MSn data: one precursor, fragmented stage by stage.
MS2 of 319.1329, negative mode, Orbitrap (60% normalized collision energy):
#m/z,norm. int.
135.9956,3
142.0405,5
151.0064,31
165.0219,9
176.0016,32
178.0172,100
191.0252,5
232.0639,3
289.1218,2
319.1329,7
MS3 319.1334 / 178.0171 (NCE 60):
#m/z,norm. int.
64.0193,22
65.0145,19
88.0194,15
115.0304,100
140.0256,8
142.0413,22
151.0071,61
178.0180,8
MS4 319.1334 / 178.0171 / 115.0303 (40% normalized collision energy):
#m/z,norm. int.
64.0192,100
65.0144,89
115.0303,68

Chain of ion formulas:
C16H20ClN4O-, minus C8H15NO gives C8H5ClN3-
ADDUCT	[M-H]-
FORMULA	C16H21ClN4O
SMILES	c12ccc(Cl)cc1ncnc2NCCCCN1CCOCC1
